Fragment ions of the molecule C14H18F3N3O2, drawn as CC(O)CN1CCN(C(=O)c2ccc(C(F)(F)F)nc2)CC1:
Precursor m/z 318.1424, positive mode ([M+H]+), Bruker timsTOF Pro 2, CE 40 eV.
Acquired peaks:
84.081;3 <C5H10N+>
146.022;37 <C6H3F3N+>
174.017;100 <C7H3F3NO+>
217.060;15 <C9H8F3N2O+>
243.075;60 <C11H10F3N2O+>
257.091;28 <C12H12F3N2O+>
275.101;4 <C12H14F3N2O2+>
300.133;5 <C14H17F3N3O+>
Ion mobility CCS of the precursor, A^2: 177.8
